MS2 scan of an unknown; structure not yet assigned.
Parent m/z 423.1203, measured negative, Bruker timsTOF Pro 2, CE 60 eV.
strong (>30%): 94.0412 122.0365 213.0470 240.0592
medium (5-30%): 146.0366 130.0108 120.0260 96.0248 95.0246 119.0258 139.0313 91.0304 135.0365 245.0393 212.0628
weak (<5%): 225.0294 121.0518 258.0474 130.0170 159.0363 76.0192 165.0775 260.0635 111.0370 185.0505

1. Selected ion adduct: [M-H]-
2. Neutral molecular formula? C18H16F4N6O2
3. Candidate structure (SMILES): O=C(CCc1nnc[nH]1)N1CCC(c2nc(-c3ccc(F)cc3)no2)(C(F)(F)F)C1
